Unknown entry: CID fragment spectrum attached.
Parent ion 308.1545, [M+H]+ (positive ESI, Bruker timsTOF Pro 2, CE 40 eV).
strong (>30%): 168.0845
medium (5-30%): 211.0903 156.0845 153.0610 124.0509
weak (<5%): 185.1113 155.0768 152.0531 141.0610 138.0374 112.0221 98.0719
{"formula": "C14H21N5OS", "smiles": "Cn1cc(NC(=O)NCCc2nc(C(C)(C)C)cs2)cn1"}
